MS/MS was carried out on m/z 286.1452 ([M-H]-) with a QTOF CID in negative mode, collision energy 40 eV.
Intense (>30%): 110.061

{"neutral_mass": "287.1521", "precursor_ion": "C17H20NO3-", "fragments": "110.061 C6H8NO-", "formula": "C17H21NO3", "rdbe": "8", "smiles": "C(NC(=O)C1CC=CC1)C(CC)(C(=O)O)c1ccccc1"}
